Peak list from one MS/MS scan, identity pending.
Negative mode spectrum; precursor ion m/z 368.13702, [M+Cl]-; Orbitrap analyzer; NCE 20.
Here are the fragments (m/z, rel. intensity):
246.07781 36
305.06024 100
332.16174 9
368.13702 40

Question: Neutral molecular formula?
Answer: C17H23N3O4
Question: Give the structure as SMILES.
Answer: COC(=O)N1CCc2ccc(NC(=O)NC3CCOCC3)cc2C1
